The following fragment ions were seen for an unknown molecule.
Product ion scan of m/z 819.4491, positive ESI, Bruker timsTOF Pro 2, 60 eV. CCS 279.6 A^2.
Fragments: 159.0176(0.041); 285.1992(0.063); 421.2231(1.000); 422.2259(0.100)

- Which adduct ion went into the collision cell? [2M+Na]+
- Neutral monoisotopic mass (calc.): 398.2318
- Assigned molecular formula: C22H30N4O3
- RDB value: 10
- Putative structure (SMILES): NC(=O)c1c[nH]c(C(=O)N2CCC(C3(NC(=O)CC4CC4C4CC4)CC3)CC2)c1
